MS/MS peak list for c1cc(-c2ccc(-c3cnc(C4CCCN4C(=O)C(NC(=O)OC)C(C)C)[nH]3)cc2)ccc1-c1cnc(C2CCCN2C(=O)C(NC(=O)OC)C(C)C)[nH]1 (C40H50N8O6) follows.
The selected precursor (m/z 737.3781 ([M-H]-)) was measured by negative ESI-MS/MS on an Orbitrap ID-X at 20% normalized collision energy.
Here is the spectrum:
big peaks: [705.3500, 141.0662, 673.3234]
